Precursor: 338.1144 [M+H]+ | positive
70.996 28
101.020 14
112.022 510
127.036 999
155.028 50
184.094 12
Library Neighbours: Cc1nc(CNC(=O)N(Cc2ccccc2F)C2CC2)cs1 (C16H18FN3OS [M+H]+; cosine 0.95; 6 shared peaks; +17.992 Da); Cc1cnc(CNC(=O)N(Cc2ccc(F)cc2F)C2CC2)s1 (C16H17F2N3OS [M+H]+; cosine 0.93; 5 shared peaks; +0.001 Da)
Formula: C16H17F2N3OS
Fragments: 155.028 C6H7N2OS+, 127.036 C7H5F2+, 112.022 C5H6NS+
Smiles: Cc1nc(CNC(=O)N(Cc2ccc(F)cc2F)C2CC2)cs1
Name: 1-cyclopropyl-1-[(2,4-difluorophenyl)methyl]-3-[(2-methyl-1,3-thiazol-4-yl)methyl]urea
Instrument: Bruker timsTOF Pro 2
Collision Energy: 40 eV
Ccs: 173.0
